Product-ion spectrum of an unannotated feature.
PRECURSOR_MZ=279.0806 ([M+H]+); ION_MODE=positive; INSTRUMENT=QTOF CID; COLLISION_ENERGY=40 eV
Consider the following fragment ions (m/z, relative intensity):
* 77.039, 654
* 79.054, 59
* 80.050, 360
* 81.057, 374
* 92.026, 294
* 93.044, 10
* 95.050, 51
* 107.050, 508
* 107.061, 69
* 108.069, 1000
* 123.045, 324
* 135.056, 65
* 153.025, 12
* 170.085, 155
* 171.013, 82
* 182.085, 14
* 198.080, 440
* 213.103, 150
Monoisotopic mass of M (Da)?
278.0725
Ion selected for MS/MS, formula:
C13H15N2O3S+
MS2 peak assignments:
108.069 C6H8N2+; 107.061 C6H7N2+; 107.050 C7H7O+; 95.050 C6H7O+; 92.026 C6H4O+; 80.050 C5H6N+; 79.054 C6H7+; 77.039 C6H5+
Q: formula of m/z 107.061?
C6H7N2+
Precursor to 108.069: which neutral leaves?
C7H7O3S
Characteristic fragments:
77.039 = phenyl
Elemental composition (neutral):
C13H14N2O3S
What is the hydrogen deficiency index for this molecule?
8
Can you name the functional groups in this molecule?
methoxy; sulfonamide; benzene ring; pyridine
Annotation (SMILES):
COc1ccc(S(=O)(=O)Nc2cc(C)ccn2)cc1
